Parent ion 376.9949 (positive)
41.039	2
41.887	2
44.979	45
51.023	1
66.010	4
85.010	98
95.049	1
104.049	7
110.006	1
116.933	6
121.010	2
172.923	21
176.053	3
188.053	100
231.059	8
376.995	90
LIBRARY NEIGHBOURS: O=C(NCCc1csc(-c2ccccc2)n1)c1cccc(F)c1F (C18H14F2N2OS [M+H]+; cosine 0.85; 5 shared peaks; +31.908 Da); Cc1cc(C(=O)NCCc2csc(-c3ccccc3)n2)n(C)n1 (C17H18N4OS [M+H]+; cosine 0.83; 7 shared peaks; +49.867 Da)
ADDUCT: [M+H]+
FORMULA: C16H13BrN2O2S
FRAGMENTS: 231.059 C12H11N2OS+; 188.053 C11H10NS+; 176.053 C10H10NS+; 172.923 C5H2BrO2+; 116.933 C3H2Br+; 66.010 C4H2O+
SMILES: O=C(NCCc1csc(-c2ccccc2)n1)c1ccc(Br)o1
INSTRUMENT: Orbitrap ID-X, MSn scans merged into one pseudo-MS2
COLLISION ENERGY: merged NCE 20/30/40/45/60
